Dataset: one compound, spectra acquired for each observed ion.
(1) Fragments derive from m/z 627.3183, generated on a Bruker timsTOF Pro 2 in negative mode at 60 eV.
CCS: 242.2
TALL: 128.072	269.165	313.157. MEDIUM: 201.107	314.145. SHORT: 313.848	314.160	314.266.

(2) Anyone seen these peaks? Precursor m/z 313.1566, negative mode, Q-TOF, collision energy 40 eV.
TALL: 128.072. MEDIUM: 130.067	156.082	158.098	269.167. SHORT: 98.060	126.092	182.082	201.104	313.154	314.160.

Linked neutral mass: 314.1628 from 627.3183 as [2M-H]-; 314.1639 from 313.1566 as [M-H]-
{"formula": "C18H22N2O3", "fragments": "from the [M-H]- precursor, 269.167 C17H21N2O-, 158.098 C11H12N-, 156.082 C11H10N-, 130.067 C9H8N-, 128.072 C6H10NO2-", "name": "3-methyl-1-[3-(7-methyl-1H-indol-3-yl)propanoyl]pyrrolidine-3-carboxylic acid", "smiles": "Cc1cccc2c(CCC(=O)N3CCC(C)(C(=O)O)C3)c[nH]c12"}
